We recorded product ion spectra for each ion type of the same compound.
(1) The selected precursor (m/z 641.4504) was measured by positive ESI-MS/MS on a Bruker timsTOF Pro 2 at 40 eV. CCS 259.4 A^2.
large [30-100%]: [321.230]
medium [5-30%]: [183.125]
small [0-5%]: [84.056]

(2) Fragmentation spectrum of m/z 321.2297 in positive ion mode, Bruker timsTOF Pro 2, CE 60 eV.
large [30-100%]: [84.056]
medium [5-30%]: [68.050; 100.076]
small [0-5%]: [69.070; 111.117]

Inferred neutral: 320.2216 from 641.4504 as [2M+H]+; 320.2224 from 321.2297 as [M+H]+
{"formula": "C17H28N4O2", "fragments": "from the [2M+H]+ precursor, 321.230 C17H29N4O2+, 183.125 C8H15N4O+", "smiles": "COC1CC(c2nncn2C)N(C(=O)C2CCC(C)(C)CC2)C1"}
